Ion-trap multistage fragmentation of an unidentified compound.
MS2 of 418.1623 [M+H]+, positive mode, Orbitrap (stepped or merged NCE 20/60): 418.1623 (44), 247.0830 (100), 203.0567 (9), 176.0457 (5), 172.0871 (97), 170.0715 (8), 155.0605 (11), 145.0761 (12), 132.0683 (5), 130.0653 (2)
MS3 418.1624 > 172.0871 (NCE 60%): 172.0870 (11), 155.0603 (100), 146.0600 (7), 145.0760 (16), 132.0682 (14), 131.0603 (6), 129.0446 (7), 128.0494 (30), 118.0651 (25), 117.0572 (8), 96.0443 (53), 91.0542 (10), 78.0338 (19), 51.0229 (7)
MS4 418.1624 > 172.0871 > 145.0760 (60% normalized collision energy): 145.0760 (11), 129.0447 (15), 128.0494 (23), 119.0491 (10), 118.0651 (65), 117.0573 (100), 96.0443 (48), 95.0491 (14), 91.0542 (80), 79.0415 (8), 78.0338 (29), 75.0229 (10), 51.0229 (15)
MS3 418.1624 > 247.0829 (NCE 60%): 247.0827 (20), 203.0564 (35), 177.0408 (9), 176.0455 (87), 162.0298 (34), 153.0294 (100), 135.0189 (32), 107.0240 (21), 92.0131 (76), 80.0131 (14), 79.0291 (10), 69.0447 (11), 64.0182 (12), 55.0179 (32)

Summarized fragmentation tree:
C21H20N7O3+ -(C11H10N4O3)-> C10H10N3+ -(CHN)-> C9H9N2+
C21H20N7O3+ -(C10H9N3)-> C11H11N4O3+
formula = C21H19N7O3
smiles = Nc1ccc(-c2cccc(C(=O)Nc3cnc4nc(N5CCOCC5)oc4c3)n2)cn1
